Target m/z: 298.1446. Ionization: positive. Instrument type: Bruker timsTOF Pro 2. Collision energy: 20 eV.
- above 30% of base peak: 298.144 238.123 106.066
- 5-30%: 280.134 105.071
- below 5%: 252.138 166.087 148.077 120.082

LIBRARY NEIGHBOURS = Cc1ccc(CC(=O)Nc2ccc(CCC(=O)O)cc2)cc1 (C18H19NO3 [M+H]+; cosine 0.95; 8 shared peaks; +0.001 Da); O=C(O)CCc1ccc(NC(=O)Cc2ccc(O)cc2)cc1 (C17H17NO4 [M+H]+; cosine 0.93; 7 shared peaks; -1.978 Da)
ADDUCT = [M+H]+
FORMULA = C18H19NO3
FRAGMENTS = 280.134 C18H18NO2+; 238.123 C16H16NO+; 106.066 C7H8N+
GROUPS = carboxylic acid, amide, benzene ring
NAME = 3-{4-[2-(3-methylphenyl)acetamido]phenyl}propanoic acid
SMILES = Cc1cccc(CC(=O)Nc2ccc(CCC(=O)O)cc2)c1
